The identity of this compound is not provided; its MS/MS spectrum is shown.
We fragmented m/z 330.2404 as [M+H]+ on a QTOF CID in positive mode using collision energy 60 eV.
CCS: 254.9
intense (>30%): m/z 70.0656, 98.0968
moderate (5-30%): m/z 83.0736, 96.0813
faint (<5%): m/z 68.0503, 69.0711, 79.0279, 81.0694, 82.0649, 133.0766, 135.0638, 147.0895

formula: C17H27N7
smiles: C1(N2CCN(c3ccc4nc(C)nn4n3)CC2C)CCN(C)CC1
